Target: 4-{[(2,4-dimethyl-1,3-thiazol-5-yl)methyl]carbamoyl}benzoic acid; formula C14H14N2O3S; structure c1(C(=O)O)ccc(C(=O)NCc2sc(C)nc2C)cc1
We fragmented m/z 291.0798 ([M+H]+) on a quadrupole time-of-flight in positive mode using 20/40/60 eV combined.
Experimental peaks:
major, > 30 %: [126.0376, 149.0241, 291.0806]
moderate, 5–30 %: [85.0110, 114.0376, 121.0287]
minor, ≤ 5 %: [65.0390, 93.0339, 128.0334]
